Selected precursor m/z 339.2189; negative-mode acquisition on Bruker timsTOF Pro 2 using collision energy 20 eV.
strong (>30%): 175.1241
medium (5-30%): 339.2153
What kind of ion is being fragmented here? [M-H]-
Q: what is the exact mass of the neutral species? 340.2263
Suggest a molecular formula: C20H28N4O
Top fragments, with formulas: 175.1241 C11H15N2-
SMILES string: N#CC1CCC(CNC(=O)N2CCCN(c3ccccc3)CC2)CC1
What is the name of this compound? N-[(4-cyanocyclohexyl)methyl]-4-phenyl-1,4-diazepane-1-carboxamide
